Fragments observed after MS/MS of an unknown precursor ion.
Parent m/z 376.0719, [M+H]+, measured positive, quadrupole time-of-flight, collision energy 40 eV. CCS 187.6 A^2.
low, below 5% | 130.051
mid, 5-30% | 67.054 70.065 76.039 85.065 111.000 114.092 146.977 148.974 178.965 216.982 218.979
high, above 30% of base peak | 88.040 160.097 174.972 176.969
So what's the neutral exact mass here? 375.0640
Which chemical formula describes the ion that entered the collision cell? C16H20Cl2NO5+
Major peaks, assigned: 216.982 C9H7Cl2O2+, 174.972 C7H5Cl2O+, 160.097 C7H14NO3+, 146.977 C6H5Cl2+, 111.000 C6H4Cl+, 88.040 C3H6NO2+, 85.065 C5H9O+, 76.039 C2H6NO2+
Suggest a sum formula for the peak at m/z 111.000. C6H4Cl+
The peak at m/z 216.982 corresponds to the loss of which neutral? C7H13NO3
What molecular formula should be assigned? C16H19Cl2NO5
Total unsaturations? 7
Groups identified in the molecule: carboxylic acid, amide, benzene ring, aryl chloride
Translate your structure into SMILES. O=C(O)CN(C(=O)CCOc1ccc(Cl)cc1Cl)C1CCOCC1
What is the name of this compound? 2-[3-(2,4-dichlorophenoxy)-N-(oxan-4-yl)propanamido]acetic acid
